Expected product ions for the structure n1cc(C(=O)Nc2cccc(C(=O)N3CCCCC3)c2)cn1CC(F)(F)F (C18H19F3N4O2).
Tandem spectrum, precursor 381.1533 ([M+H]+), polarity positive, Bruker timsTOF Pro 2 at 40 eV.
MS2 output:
strong (>30%): 177.0277 296.0648
medium (5-30%): 145.0529 171.0561 268.0698 381.1560
weak (<5%): 112.0763
Collision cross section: 193.7
